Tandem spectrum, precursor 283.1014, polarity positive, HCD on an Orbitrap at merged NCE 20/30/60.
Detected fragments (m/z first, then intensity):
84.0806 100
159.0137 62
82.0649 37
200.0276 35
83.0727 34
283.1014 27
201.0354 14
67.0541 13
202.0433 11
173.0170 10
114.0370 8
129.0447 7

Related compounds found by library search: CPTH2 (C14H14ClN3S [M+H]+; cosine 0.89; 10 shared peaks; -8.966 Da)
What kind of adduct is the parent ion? [M+H]+
Give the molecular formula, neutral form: C15H14N4S
State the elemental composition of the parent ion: C15H15N4S+
Moieties: nitrile, benzene ring, thiazole
Give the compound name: Remodelin
Which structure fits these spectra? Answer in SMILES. N#Cc1ccc(-c2csc(NN=C3CCCC3)n2)cc1
